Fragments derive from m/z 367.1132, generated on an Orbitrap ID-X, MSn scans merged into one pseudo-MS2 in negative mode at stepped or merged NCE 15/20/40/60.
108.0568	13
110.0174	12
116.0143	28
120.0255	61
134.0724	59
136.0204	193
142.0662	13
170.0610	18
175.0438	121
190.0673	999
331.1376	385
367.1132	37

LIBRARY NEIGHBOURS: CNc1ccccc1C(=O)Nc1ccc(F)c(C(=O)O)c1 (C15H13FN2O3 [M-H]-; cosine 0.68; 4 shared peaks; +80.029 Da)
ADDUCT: [M+Cl]-
NEUTRAL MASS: 332.1449
CANDIDATE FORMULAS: C9H22F2N6O3S (-1.3 ppm), C12H21FN6O2S (+2.2 ppm), C17H18F2N4O (-3.2 ppm); 26 CHNOPSFCl formulas within 5 ppm
FORMULA: C17H18F2N4O
FRAGMENTS: 331.1376 C17H17F2N4O-; 190.0673 C11H9FNO-; 136.0204 C7H3FNO-
RDBE: 10
SMILES: Cc1ccc(N2CCCC(C(=O)Nc3ccc(F)cc3F)C2)nn1
